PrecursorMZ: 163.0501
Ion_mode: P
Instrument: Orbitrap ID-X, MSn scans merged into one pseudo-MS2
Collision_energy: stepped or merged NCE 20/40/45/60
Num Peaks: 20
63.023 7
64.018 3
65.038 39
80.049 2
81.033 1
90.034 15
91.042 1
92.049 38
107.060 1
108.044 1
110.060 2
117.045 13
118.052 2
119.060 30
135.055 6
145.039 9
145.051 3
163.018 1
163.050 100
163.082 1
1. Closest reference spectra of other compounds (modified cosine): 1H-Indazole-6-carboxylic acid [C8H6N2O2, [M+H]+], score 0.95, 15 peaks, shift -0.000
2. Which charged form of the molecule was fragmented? [M+H]+
3. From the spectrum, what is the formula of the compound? C8H6N2O2
4. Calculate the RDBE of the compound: 7
5. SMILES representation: c12cn[nH]c1cccc2C(=O)O
6. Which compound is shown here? 1H-Indazole-4-carboxylic Acid
